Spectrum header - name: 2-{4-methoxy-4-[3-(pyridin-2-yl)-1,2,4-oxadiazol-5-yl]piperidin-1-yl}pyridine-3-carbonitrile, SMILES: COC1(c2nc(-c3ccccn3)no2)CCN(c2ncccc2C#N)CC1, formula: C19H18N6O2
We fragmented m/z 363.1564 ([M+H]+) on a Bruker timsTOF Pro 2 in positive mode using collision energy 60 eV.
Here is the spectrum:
184.0872 <13>  183.0797 <10>  182.0719 <6>  168.0690 <5>  167.0608 <3>  157.0769 <3>  156.0595 <5>  155.0610 <6>  144.0667 <3>  143.0611 <3>  132.0561 <100>  130.0404 <2>  105.0453 <32>  103.0297 <21>  78.0348 <25>  76.0192 <3>
Collision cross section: 180.3
